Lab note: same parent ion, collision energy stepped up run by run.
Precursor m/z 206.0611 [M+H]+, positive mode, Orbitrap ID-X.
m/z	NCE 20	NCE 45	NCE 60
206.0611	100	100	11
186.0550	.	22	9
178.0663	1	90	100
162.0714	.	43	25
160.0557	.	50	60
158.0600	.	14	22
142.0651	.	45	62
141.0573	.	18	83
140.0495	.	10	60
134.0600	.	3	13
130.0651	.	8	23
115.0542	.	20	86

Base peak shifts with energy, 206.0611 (C11H9FNO2+) first, then 178.0663 (C10H9FNO+) at the top of the ramp.
1. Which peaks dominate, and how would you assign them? 186.0550 C11H8NO2+; 178.0663 C10H9FNO+; 162.0714 C10H9FN+; 160.0557 C10H7FN+; 158.0600 C10H8NO+; 142.0651 C10H8N+; 141.0573 C10H7N+; 140.0495 C10H6N+
2. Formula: C11H8FNO2
3. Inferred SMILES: OC(=O)c1cnc2c(F)cc(C)cc2c1
